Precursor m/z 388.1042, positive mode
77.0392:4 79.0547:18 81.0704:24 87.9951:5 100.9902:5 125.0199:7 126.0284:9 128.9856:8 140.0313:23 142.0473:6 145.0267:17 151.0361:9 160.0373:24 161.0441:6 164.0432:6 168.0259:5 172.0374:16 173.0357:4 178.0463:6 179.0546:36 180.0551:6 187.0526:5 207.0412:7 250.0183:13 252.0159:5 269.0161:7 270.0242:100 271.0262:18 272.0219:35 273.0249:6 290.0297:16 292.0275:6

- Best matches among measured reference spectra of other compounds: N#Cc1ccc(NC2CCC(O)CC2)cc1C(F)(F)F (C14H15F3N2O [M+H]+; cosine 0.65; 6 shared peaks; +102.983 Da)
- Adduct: [M+H]+
- Composition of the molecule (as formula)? C17H17ClF3N3O2
- Can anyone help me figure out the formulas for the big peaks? 270.0242 C11H7ClF2N3O+; 81.0704 C6H9+; 79.0547 C6H7+
- Identify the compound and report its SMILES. O=c1c(Cl)c(NC2CCC(O)CC2)cnn1-c1cccc(C(F)(F)F)c1
- Instrument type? Bruker timsTOF Pro 2
- Which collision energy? 60 eV
- Collision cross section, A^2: 192.0
